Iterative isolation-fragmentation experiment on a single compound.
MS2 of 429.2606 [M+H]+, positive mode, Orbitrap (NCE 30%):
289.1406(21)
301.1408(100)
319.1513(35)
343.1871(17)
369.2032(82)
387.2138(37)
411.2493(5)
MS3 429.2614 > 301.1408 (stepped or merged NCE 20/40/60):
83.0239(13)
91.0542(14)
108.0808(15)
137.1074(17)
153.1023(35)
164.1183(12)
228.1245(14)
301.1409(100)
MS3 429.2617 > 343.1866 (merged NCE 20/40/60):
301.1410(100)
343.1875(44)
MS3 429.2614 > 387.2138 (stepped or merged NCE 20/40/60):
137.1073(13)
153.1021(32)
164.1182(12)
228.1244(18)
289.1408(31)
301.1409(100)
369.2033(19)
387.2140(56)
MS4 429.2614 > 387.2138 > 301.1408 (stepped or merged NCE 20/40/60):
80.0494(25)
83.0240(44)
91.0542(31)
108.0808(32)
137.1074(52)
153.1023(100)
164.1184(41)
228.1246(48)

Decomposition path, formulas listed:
C22H33N6O3+ -(C8H16O)-> C14H17N6O2+
C22H33N6O3+ -(C5H10O)-> C17H23N6O2+
C22H33N6O3+ -(C3H6)-> C19H27N6O3+ -(C5H10O)-> C14H17N6O2+
FORMULA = C22H32N6O3
SMILES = c12c(=O)n(CC(=O)C(C)(C)C)c(=O)n(C)c1nc(-n1nc(CC)cc1CC)n2C(C)C
